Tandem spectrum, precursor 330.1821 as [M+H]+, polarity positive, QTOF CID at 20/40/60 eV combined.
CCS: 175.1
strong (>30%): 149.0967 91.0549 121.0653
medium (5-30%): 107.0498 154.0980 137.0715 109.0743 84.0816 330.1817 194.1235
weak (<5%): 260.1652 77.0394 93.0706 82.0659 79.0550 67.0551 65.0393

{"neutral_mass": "329.1739", "formula": "C18H23N3O3", "fragments": "260.1652 C16H22NO2+, 154.0980 C7H12N3O+, 149.0967 C10H13O+, 137.0715 C7H9N2O+, 121.0653 C8H9O+, 107.0498 C7H7O+, 91.0549 C7H7+, 84.0816 C5H10N+", "diagnostic_ions": "77.0394 = phenyl", "groups": "amide; benzene ring", "smiles": "CCC(Oc1ccccc1C)C(=O)NC1(c2ncon2)CCCC1"}
